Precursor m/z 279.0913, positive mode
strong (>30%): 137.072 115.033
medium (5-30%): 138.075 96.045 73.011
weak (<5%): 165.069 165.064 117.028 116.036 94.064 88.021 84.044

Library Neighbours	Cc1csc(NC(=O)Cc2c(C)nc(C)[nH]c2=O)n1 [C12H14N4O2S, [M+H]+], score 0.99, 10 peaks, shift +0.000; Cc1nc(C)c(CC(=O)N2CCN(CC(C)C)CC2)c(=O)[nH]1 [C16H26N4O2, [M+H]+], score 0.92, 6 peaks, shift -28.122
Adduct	[M+H]+
Neutral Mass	278.0837
Formula	C12H14N4O2S
Fragments	137.072 C7H9N2O+; 115.033 C4H7N2S+
Smiles	Cc1nc(C)c(CC(=O)Nc2ncc(C)s2)c(=O)[nH]1
Name	2-(2,4-dimethyl-6-oxo-1,6-dihydropyrimidin-5-yl)-N-(5-methyl-1,3-thiazol-2-yl)acetamide
Instrument	Bruker timsTOF Pro 2
Collision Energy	40 eV
Ccs	161.0
